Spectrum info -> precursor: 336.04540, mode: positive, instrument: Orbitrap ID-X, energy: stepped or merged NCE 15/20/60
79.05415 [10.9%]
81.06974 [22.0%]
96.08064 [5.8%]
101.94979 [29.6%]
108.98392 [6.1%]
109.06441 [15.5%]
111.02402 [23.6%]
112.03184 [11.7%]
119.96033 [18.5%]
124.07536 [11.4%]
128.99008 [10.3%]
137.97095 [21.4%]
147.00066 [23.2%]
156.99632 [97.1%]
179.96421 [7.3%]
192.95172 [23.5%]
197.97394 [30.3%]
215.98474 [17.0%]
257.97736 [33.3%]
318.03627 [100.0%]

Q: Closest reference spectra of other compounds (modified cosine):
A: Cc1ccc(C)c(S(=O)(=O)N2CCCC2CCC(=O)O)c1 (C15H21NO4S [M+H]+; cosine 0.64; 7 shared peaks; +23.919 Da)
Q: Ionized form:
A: [M+H]+
Q: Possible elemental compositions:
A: C13H8F2N5O2P (-0.7 ppm), C16H12Cl2FN3 (-3.3 ppm), C13H15ClFNO4S (-3.9 ppm); 46 CHNOPSFCl formulas within 5 ppm
Q: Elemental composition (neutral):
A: C13H15ClFNO4S
Q: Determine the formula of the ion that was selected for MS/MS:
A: C13H16ClFNO4S+
Q: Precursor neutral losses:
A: H2O (water) to 318.03627
Q: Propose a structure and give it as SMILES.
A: C1CCC(CCC(=O)O)N1S(=O)(=O)c1cc(F)ccc1Cl
